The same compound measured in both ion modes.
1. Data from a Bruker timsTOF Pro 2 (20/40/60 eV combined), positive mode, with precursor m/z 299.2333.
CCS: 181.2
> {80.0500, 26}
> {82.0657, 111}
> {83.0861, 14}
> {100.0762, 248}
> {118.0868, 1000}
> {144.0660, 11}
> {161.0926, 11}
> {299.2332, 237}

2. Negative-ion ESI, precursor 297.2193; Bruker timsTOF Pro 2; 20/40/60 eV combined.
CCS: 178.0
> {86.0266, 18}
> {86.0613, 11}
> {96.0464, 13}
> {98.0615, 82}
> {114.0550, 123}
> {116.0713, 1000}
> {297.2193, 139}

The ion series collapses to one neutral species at 298.2260 from 299.2333 as [M+H]+; 298.2266 from 297.2193 as [M-H]-.
{"formula": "C16H30N2O3", "fragments": "from the [M+H]+ precursor, 118.0868 C5H12NO2+, 100.0762 C5H10NO+, 82.0657 C5H8N+", "smiles": "CC(C)C1CCCC(NC(=O)N2CC(O)CC2CO)CC1"}
